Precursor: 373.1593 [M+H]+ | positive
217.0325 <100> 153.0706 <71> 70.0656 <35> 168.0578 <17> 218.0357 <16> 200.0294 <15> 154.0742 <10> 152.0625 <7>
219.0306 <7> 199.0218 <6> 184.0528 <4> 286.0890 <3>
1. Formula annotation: C20H24N2O3S
2. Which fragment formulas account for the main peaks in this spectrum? 217.0325 C12H9O2S+, 200.0294 C12H8OS+, 153.0706 C12H9+, 152.0625 C12H8+, 70.0656 C4H8N+
3. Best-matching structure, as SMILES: CCCNC(=O)C1CCCN1S(=O)(=O)c1ccccc1-c1ccccc1
4. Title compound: 1-{[1,1'-biphenyl]-2-sulfonyl}-N-propylpyrrolidine-2-carboxamide
5. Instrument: Bruker timsTOF Pro 2
6. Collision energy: 40 eV
7. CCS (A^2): 180.9
